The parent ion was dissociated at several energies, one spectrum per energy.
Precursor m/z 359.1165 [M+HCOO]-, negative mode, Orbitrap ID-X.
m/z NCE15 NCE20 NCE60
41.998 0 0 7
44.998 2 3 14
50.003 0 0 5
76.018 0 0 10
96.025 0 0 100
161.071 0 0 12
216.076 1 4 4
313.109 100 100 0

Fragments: 313.109 C16H14FN4O2-
Formula: C16H15FN4O2
Smiles: O=C(NCc1cncc(N2CCCC2=O)c1)c1cncc(F)c1
